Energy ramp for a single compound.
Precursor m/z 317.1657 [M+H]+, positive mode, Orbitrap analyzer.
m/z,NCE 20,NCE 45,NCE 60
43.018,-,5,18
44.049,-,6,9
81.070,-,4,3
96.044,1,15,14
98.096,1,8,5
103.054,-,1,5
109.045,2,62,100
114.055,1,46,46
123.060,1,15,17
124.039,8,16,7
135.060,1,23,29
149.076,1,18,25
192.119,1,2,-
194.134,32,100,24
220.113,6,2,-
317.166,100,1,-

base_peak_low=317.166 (C18H22FN2O2+); base_peak_high=109.045 (C7H6F+)
1. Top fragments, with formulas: 194.134 C12H17FN+, 149.076 C10H10F+, 135.060 C9H8F+, 124.039 C6H6NO2+, 123.060 C8H8F+, 109.045 C7H6F+, 96.044 C5H6NO+, 43.018 C2H3O+
2. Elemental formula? C18H21FN2O2
3. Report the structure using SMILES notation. Cc1cc(CC(=O)N2CCCC(c3ccc(F)cc3)CC2)no1
